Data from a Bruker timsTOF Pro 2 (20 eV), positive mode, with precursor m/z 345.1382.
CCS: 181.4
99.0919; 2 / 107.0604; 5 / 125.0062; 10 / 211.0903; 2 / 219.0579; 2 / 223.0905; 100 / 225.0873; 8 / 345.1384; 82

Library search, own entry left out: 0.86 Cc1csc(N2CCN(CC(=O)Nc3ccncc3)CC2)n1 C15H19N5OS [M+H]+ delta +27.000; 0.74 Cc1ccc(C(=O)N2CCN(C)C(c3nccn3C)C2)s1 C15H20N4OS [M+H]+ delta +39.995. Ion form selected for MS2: [M+H]+. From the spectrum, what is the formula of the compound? C17H20N4O2S. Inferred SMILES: Cc1ccc(C(=O)N2CCN(CC(=O)Nc3ccncc3)CC2)s1.
